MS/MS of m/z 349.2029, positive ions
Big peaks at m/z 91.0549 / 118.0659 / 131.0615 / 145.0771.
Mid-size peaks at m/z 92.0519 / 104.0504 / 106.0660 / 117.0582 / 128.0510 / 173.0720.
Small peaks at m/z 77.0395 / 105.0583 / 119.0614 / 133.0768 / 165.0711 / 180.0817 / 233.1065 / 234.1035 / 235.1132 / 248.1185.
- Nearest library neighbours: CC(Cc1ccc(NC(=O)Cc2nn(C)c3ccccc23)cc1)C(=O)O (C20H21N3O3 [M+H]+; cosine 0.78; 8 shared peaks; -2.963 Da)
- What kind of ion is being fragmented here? [M+H]+
- what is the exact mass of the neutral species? 348.1950
- what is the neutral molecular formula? C21H24N4O
- Determine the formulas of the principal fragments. 145.0771 C9H9N2+, 131.0615 C8H7N2+, 118.0659 C8H8N+
- Which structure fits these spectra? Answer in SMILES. Cc1nc2ccccc2n1CC(=O)Nc1ccccc1CN1CCCC1
- MS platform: Bruker timsTOF Pro 2
- Which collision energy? 60 eV
- Collision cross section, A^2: 180.8
